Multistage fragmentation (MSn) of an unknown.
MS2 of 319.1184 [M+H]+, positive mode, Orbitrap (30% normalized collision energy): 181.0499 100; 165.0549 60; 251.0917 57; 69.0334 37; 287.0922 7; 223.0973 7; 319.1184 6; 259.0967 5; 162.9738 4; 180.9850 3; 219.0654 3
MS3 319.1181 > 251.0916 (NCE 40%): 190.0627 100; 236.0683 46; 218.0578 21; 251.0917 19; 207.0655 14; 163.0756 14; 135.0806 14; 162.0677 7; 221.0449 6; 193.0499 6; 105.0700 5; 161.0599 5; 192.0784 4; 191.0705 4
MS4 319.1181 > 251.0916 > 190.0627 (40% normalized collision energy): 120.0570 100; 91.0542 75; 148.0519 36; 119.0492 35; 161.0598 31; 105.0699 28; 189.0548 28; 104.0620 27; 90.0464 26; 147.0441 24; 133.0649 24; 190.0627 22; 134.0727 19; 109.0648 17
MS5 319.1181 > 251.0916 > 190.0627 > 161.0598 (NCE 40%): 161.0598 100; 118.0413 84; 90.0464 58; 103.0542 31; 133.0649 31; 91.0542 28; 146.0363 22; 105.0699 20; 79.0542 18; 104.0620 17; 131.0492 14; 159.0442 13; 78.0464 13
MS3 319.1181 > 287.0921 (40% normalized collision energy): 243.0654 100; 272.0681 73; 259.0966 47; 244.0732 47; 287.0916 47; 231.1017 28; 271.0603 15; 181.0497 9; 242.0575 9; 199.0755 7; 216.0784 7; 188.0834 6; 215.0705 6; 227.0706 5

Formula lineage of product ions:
C17H19O6+ -(C4H4O)-> C13H15O5+ -(C2H5O2)-> C11H10O3+ -(CHO)-> C10H9O2+
C17H19O6+ -(CH4O)-> C16H15O5+
{"formula": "C17H18O6", "np_class": "Polyketides; Aromatic polyketides; Griseofulvins", "smiles": "COC1=CC(=O)CC(C)C12Oc1cc(OC)cc(OC)c1C2=O", "name": "Dechlorogriseofulvin", "main_family": "Trichocomaceae"}
